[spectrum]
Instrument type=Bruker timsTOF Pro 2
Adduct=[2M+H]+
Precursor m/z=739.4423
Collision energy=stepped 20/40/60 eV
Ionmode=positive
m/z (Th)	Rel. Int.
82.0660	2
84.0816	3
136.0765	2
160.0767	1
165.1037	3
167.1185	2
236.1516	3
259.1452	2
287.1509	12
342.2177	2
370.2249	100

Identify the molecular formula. C20H27N5O2
Assign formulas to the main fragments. 370.2249 C20H28N5O2+; 287.1509 C15H19N4O2+; 84.0816 C5H10N+
Which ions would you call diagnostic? 84.0816 = tetrahydropyridinium (piperidine type)
Structure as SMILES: Cc1c(C(=O)N2CCOC(C)(c3ccccc3)C2)nnn1C1CCNCC1
